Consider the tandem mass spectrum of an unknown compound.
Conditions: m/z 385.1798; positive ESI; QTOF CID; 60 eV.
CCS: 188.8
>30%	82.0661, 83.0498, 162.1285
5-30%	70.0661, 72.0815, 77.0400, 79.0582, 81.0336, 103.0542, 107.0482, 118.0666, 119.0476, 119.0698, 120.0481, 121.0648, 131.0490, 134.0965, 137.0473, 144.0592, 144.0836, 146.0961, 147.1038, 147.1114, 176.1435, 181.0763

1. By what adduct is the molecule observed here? [M+H]+
2. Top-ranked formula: C18H28N2O5S
3. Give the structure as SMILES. CCN(CC)S(=O)(=O)c1ccc(CCC(=O)NCC2(O)CCOC2)cc1
